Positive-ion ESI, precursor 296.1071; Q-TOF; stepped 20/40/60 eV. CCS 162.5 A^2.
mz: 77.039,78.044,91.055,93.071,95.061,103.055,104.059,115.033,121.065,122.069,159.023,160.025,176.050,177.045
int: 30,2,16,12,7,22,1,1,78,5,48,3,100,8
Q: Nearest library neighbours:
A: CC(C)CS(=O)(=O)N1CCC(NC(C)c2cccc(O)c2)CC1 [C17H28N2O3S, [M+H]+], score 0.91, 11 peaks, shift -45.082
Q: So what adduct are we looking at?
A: [M+H]+
Q: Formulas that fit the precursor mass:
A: C13H17N3O3S (+2.6 ppm), C11H19FNO5P (+4.5 ppm), C10H21N3O3S2 (-8.8 ppm); 34 CHNOPSFCl formulas within 10 ppm
Q: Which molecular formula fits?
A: C13H17N3O3S
Q: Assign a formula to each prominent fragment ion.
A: 121.065 C8H9O+; 103.055 C8H7+; 93.071 C7H9+; 91.055 C7H7+; 77.039 C6H5+
Q: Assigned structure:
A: Cc1nc(S(=O)(=O)NC(C)c2cccc(O)c2)cn1C
